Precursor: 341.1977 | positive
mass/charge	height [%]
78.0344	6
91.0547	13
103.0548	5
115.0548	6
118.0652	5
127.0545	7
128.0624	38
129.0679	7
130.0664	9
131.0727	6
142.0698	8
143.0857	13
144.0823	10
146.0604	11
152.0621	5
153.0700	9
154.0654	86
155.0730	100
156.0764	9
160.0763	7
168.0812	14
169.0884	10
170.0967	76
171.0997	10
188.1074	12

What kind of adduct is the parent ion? [M+H]+. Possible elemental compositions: C19H24N4O2 (+1.5 ppm), C16H28ClF3N2 (+3.3 ppm), C12H29N4O5P (+8.4 ppm); 39 CHNOPSFCl formulas within 10 ppm. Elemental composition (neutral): C19H24N4O2. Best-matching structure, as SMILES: Cc1ccc(N2CCCC2)c(C(=O)NC2CC(O)C2n2cccn2)c1. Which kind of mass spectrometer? Bruker timsTOF Pro 2. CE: 60 eV. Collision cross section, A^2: 184.6.
